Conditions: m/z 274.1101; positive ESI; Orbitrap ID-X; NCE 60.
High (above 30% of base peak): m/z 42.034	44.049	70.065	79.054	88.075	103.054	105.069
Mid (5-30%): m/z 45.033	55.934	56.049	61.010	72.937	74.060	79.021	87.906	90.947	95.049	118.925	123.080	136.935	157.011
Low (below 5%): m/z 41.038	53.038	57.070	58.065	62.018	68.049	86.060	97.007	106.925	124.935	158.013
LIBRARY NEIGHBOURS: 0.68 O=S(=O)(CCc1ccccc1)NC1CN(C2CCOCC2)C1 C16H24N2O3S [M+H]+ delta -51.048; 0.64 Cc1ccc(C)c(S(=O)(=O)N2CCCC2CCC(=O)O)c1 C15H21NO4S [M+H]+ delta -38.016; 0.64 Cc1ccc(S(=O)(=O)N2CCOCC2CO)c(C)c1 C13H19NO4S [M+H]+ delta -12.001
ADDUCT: [M+H]+
FORMULA: C12H19NO4S
PRECURSOR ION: C12H20NO4S+
GROUPS: alcohol, sulfonamide, benzene ring
SMILES: Cc1ccc(S(=O)(=O)N(CCO)CCO)c(C)c1
